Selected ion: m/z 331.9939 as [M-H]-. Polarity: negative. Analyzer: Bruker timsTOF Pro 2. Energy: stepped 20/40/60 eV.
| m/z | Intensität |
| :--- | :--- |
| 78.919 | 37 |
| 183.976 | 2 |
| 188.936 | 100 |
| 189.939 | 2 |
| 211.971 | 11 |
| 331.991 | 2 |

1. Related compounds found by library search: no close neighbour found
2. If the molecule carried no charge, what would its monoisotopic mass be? 333.0012
3. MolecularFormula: C12H13BrFNO4
4. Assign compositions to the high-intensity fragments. 211.971 C8H7BrNO-, 188.936 C6H3BrFO-, 78.919 Br-
5. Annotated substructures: carboxylic acid, amide, benzene ring, aryl fluoride, aryl bromide
6. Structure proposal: c1cc(Br)cc(F)c1OCC(=O)N(C)CCC(=O)O
7. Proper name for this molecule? 3-[2-(4-bromo-2-fluorophenoxy)-N-methylacetamido]propanoic acid
